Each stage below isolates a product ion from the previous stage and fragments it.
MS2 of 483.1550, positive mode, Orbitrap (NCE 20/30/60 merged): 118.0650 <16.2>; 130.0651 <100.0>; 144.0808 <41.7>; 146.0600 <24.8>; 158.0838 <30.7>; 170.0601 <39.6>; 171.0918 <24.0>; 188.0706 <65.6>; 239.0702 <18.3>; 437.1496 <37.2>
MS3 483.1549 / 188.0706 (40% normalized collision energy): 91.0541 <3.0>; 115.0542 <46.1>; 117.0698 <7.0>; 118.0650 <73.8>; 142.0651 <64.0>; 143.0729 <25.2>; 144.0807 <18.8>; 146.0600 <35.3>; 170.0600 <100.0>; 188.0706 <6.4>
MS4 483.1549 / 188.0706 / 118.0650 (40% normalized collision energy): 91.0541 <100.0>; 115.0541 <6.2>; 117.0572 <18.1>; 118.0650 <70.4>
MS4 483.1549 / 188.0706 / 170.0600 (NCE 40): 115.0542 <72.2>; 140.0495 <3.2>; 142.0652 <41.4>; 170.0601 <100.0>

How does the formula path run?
C28H23N2O6+, minus C17H13NO4 gives C11H10NO2+, minus C3H2O2 gives C8H8N+
C28H23N2O6+, minus C17H13NO4 gives C11H10NO2+, minus H2O gives C11H8NO+
ADDUCT: [M+H]+
FORMULA: C28H22N2O6
CLASS: Phenylpropanoids and polyketides > Neoflavonoids > Neoflavones
SMILES: O=C(COc1ccc2c(-c3ccccc3)cc(=O)oc2c1)NC(Cc1c[nH]c2ccccc12)C(=O)O
